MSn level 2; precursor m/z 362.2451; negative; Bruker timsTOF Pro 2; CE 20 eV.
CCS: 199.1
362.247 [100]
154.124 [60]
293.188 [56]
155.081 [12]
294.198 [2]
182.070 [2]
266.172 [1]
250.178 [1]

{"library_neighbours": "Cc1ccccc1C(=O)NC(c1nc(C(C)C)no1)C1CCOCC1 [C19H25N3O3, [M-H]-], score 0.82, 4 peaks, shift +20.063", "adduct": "[M-H]-", "neutral_mass": "363.2522", "candidate_formulas": "C20H33N3O3 (+0.5 ppm), C15H34ClN7O (+2.9 ppm), C19H38ClNO3 (-4.5 ppm), C13H30FN9O2 (+4.8 ppm), C20H36ClF2N (+5.3 ppm); 17 CHNOPSFCl formulas within 10 ppm", "formula": "C20H33N3O3", "smiles": "CC1CCCC(CC(=O)NC(c2nc(C(C)C)no2)C2CCOCC2)C1"}
